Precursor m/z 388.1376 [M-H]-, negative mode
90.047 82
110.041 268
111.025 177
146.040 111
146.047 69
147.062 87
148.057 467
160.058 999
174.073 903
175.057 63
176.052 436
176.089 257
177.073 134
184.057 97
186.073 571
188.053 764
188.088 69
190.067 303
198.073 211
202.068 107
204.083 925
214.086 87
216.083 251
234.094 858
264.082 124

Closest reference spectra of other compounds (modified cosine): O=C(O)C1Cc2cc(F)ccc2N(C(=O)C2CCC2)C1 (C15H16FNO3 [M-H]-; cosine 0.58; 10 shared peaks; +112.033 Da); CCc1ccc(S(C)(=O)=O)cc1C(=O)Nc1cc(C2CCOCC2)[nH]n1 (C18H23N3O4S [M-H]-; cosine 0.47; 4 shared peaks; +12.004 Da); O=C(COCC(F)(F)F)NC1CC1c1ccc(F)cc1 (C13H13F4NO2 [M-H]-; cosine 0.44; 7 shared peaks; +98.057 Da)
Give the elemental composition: C21H21F2NO4
Annotate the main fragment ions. 234.094 C13H13FNO2-, 204.083 C12H11FNO-, 186.073 C12H9FN-
Groups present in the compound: carboxylic acid, amide, benzene ring, aryl fluoride
Translate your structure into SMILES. CN(Cc1ccc(C(=O)O)cc1)C(=O)C1(c2ccc(F)cc2F)CCOCC1
MS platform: Bruker timsTOF Pro 2
CE: 60 eV
Collision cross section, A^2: 199.2
